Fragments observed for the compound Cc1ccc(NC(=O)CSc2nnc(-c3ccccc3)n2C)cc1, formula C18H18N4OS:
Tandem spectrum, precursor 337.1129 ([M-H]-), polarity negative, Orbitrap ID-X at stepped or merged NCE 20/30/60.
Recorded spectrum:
major [30-100%]: [190.0445 [C9H8N3S-]]
moderate [5-30%]: [57.9752 [CNS-], 158.0717 [C9H8N3-], 175.0202, 263.1309, 337.1148]
